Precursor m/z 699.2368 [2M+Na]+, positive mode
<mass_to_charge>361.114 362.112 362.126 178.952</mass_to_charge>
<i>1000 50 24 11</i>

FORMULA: C17H17F3N2O2
INSTRUMENT: Bruker timsTOF Pro 2
COLLISION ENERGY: 40 eV
CCS: 239.8
